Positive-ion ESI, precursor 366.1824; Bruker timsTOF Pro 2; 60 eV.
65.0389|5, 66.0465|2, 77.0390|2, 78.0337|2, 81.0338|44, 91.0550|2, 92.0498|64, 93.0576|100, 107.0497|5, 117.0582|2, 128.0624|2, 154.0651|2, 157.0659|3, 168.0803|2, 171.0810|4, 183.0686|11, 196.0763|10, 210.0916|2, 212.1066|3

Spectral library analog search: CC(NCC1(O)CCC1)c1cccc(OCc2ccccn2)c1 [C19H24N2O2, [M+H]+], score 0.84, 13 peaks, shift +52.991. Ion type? [M+H]+. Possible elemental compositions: C10H26ClF2N7O3 (-0.7 ppm), C21H23N3O3 (+3.2 ppm), C13H28ClN7OS (-3.7 ppm), C10H25F2N5O7 (+8.0 ppm), C21H26ClF2N (+8.0 ppm); 54 CHNOPSFCl formulas within 10 ppm. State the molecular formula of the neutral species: C21H23N3O3. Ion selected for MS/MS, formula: C21H24N3O3+. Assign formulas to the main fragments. 196.0763 C13H10NO+, 183.0686 C12H9NO+, 93.0576 C6H7N+, 92.0498 C6H6N+, 81.0338 C5H5O+. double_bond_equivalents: 12. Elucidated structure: CC(NC(=O)N(C)Cc1ccco1)c1cccc(OCc2ccccn2)c1.
